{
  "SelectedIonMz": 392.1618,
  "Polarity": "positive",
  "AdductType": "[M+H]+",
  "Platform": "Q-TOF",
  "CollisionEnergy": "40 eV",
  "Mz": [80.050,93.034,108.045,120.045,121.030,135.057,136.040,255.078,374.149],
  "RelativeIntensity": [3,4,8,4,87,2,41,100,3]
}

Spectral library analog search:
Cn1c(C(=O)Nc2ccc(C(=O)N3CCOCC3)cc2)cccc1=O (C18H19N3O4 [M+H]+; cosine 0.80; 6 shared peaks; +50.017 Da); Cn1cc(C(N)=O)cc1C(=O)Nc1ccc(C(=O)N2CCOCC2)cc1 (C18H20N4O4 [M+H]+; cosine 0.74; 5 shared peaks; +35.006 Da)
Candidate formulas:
C18H28F2NO2PS (-0.3 ppm), C21H26ClNO4 (-1.3 ppm), C22H21N3O4 (+3.4 ppm), C20H23F2N3OS (+3.9 ppm), C14H25N5O6S (+5.0 ppm); 113 CHNOPSFCl formulas within 10 ppm
Elemental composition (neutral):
C22H21N3O4
Major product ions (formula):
255.078 C14H11N2O3+, 136.040 C7H6NO2+, 121.030 C7H5O2+, 120.045 C7H6NO+, 108.045 C6H6NO+
Please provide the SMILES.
CCOc1ccc(NC(=O)c2ccc(NC(=O)c3ccn(C)c(=O)c3)cc2)cc1
Proposed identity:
N-{4-[(4-ethoxyphenyl)carbamoyl]phenyl}-1-methyl-2-oxo-1,2-dihydropyridine-4-carboxamide
